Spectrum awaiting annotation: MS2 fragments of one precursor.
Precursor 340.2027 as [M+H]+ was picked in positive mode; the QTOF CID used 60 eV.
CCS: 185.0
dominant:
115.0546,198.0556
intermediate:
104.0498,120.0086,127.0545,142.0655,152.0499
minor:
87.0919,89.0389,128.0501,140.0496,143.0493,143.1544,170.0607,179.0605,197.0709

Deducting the [M+H]+ adduct from the precursor gives 340.2027 - 1.0073 = 339.1954 Da.
Tolerance 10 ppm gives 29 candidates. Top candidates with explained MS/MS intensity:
C13H25N9S +0.2 ppm, 89%
C11H27FN7O2P +1.9 ppm, 75%
C20H25N3O2 +2.2 ppm, 100%
C15H23F2N7 -8.5 ppm, 66%
C25H25N -9.7 ppm, 66%
Alternative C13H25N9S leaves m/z 120.0086 unexplained; C20H25N3O2 annotates it as C6H2NO2+.
Final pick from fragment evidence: C20H25N3O2, at +2.2 ppm, RDBE 10.
Can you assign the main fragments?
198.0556 C12H8NO2+, loss of C8H18N2
197.0709 C12H9N2O+, loss of C8H17NO
170.0607 C11H8NO+, loss of C9H18N2O
152.0499 C11H6N+, loss of C9H20N2O2
142.0655 C10H8N+, loss of C10H18N2O2
140.0496 C10H6N+, loss of C10H20N2O2
120.0086 C6H2NO2+, loss of C14H24N2
Interpreted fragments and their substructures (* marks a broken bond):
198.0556 *C(=O)c1ccc(-c2ccccc2)[nH]c1=O
170.0607 *c1ccc(-c2ccccc2)[nH]c1=O
120.0086 *C(=O)c1ccc(*)[nH]c1=O
Hence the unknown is CC(C)CN1CCN(C(=O)c2ccc(-c3ccccc3)[nH]c2=O)CC1, corresponding to C20H25N3O2.
